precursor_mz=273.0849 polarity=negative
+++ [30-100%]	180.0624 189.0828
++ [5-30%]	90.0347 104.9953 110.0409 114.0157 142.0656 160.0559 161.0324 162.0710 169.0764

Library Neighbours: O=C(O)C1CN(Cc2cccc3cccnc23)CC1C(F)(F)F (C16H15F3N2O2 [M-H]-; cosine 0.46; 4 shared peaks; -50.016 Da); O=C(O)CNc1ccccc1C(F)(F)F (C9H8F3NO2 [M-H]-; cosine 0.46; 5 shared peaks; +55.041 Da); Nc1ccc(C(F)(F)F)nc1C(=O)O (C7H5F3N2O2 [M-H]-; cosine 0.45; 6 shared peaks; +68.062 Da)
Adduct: [M-H]-
Formula: C12H13F3N2O2
Groups: carboxylic acid; pyridine; piperidine; trifluoromethyl
Smiles: FC(F)(F)c1ccc(N2CCC(C(=O)O)CC2)nc1
Instrument: Orbitrap ID-X
Collision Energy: NCE 60%
